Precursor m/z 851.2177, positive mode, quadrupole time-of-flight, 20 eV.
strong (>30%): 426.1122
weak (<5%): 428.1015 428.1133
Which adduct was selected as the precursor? [2M+H]+. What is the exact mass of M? 425.1045. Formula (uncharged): C21H19N3O5S.
